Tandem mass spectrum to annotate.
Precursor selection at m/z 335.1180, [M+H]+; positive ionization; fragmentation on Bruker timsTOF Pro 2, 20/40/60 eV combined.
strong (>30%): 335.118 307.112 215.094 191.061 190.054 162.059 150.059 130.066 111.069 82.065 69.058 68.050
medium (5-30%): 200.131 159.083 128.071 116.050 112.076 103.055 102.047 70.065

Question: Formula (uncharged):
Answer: C15H18N4O3S
Question: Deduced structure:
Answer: CS(=O)(=O)C1CCN(C(=O)Cn2cc(-c3ccccc3)nn2)C1
